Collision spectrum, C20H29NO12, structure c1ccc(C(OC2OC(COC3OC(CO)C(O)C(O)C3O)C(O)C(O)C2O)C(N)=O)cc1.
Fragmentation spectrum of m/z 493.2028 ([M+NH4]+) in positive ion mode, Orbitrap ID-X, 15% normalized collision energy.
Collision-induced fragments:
# dominant (>30%)
152.071 [C8H10NO2+]
# intermediate (5-30%)
134.060 [C8H8NO+], 314.125 [C14H20NO7+]
# minor (<5%)
145.050 [C6H9O4+]
